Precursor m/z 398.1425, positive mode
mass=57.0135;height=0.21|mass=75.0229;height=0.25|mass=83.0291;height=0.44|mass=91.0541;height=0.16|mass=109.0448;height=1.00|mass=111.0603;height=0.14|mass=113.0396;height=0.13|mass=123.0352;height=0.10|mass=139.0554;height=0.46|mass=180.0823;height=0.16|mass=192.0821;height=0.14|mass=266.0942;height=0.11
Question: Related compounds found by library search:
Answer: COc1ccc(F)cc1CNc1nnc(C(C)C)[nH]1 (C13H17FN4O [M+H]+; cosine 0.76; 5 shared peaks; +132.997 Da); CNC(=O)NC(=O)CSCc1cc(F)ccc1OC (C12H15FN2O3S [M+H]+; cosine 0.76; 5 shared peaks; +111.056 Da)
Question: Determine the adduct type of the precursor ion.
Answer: [M+H]+
Question: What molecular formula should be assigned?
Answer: C20H17F2N5O2
Question: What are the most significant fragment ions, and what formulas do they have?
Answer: 139.0554 C8H8FO+, 113.0396 C6H6FO+, 111.0603 C7H8F+, 109.0448 C7H6F+, 91.0541 C7H7+, 83.0291 C5H4F+, 75.0229 C6H3+
Question: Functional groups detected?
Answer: benzene ring, aryl fluoride
Question: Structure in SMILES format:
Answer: c1cc(OCCn2nnc(-c3nc(Cc4cccc(F)c4)no3)c2C)ccc1F
Question: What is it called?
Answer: 5-{1-[2-(4-fluorophenoxy)ethyl]-5-methyl-1H-1,2,3-triazol-4-yl}-3-[(3-fluorophenyl)methyl]-1,2,4-oxadiazole
Question: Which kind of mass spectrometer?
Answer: Orbitrap ID-X, MSn scans merged into one pseudo-MS2
Question: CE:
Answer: stepped or merged NCE 20/30/40/60
